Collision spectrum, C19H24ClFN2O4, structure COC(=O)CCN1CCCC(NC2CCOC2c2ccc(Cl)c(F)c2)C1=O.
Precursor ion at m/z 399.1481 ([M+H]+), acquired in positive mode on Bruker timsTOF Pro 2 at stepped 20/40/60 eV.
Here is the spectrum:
70.065 | 11 / 82.065 | 23 / 99.092 | 10 / 134.053 | 8 / 143.006 | 100 /
146.053 | 9 / 156.102 | 68 / 156.986 | 14 / 169.098 | 23 / 199.032 | 23 /
201.124 | 37 / 250.079 | 10 / 268.090 | 10 / 369.137 | 26 / 381.138 | 35 /
399.149 | 97
CCS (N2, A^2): 190.7
